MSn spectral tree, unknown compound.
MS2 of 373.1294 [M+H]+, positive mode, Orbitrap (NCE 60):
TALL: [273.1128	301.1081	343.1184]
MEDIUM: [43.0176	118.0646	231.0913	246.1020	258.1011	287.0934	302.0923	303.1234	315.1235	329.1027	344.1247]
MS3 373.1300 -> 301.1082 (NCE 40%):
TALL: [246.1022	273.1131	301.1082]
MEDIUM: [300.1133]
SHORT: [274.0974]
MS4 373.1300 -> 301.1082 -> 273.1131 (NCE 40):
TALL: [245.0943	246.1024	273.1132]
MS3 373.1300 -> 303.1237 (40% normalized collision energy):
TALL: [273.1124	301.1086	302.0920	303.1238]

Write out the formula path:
C21H17N4O3+ -(C3H4O2)-> C18H13N4O+ -(CO)-> C17H13N4+
C21H17N4O3+ -(C3H2O2)-> C18H15N4O+
Formula	C21H16N4O3
Smiles	CC(=O)c1oc2nc3c(c(C)nn3-c3ccccc3)c(-c3ccco3)c2c1N
